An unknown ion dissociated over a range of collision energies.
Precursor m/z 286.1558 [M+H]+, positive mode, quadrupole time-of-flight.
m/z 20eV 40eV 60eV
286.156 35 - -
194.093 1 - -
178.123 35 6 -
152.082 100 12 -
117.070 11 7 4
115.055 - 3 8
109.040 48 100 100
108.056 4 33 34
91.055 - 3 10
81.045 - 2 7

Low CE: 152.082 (C7H10N3O+) most intense. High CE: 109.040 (C5H5N2O+) most intense.
Q: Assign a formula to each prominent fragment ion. 178.123 C11H16NO+; 152.082 C7H10N3O+; 117.070 C9H9+; 109.040 C5H5N2O+; 108.056 C5H6N3+. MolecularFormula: C16H19N3O2. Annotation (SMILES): Cc1c[nH]nc1C(=O)N1CCOCC1Cc1ccccc1.
